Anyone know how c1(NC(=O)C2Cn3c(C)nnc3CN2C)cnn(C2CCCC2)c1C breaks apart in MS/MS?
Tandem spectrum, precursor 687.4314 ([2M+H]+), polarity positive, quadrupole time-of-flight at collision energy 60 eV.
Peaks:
{344.220, 100} "C17H26N7O+"
{151.098, 16} "C7H11N4+"
{276.157, 12} "C12H18N7O+"
{179.094, 3} "C8H11N4O+"
{125.083, 3} "C5H9N4+"
{152.082, 2} "C7H10N3O+"
